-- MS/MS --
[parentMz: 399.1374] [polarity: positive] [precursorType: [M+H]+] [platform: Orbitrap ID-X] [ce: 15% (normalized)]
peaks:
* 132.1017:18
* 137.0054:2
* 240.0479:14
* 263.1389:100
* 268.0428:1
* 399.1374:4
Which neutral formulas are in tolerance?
C21H22N2O4S (+0.2 ppm), C17H25ClF2O6 (-1.6 ppm), C18H26ClF3O2S (+1.8 ppm), C24H18F4O (+1.9 ppm), C22H15FN6O (+2.5 ppm); 87 CHNOPSFCl formulas within 5 ppm
Which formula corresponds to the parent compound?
C21H22N2O4S
Proposed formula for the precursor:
C21H23N2O4S+
Name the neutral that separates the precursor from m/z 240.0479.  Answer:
C7H13NO3
Functional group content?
amide, alcohol, benzene ring, pyrrolidine
Candidate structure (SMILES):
O=C(C(c1ccccc1)n1sc2ccccc2c1=O)N1CC(CO)C(CO)C1
